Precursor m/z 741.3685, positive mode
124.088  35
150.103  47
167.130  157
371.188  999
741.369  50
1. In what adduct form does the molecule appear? [2M+H]+
2. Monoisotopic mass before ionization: 370.1805
3. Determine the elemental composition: C20H23FN4O2
4. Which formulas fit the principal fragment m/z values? 371.188 C20H24FN4O2+
5. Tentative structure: CC(NC(=O)C1CC12CCOc1ccc(F)cc12)c1nnc2n1CCCC2
6. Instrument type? Bruker timsTOF Pro 2
7. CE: stepped 20/40/60 eV
8. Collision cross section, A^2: 247.4
